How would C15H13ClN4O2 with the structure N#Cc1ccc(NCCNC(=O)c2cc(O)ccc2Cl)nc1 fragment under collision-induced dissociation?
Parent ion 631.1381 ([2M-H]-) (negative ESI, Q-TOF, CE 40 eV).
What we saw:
| m/z | rel. int. | ion |
|---|---|---|
| 118.0395 | 3 | C6H4N3- |
| 187.0628 | 11 | C9H7N4O- |
| 315.0654 | 100 | C15H12ClN4O2- |
Collision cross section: 240.4
